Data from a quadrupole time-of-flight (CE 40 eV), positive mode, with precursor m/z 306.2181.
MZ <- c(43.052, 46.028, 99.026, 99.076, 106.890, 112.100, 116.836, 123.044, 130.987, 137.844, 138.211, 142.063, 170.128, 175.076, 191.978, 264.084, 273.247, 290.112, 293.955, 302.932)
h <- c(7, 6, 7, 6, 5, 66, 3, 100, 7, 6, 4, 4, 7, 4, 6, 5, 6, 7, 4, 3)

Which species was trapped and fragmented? [M+H]+
Neutral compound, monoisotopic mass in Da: 305.2103
Which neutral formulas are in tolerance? C10H27N9S (-0.6 ppm), C17H27N3O2 (+1.6 ppm), C15H32NO3P (-3.8 ppm), C10H24FN9O (+6.7 ppm), C15H26F3N3 (+9.6 ppm); 9 CHNOPSFCl formulas within 10 ppm
So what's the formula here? C17H27N3O2
Which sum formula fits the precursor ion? C17H28N3O2+
Main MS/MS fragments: 123.044 C7H7O2+; 43.052 C3H7+
What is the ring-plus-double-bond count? 6
Groups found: amide; tertiary amine; piperazine; pyrrolidine; furan
Output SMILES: o1cc(C)c(C)c1C(=O)N1CCC(N2CCN(CC)CC2)C1
